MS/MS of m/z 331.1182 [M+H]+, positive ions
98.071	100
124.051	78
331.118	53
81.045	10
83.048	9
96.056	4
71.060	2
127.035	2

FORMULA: C14H14F4N4O
FRAGMENTS: 124.051 C5H6N3O+, 98.071 C4H8N3+, 96.056 C4H6N3+, 81.045 C4H5N2+
SMILES: Cn1nccc1NC(=O)NC(C)(c1ccc(F)cc1)C(F)(F)F
INSTRUMENT: Bruker timsTOF Pro 2
COLLISION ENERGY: stepped 20/40/60 eV
CCS: 167.0
